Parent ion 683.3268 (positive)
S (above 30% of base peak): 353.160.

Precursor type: [2M+Na]+. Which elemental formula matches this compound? C17H22N4O3. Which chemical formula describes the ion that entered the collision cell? C34H44N8NaO6+. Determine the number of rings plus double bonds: 9. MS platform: Bruker timsTOF Pro 2. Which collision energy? 20/40/60 eV combined. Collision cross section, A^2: 252.0.
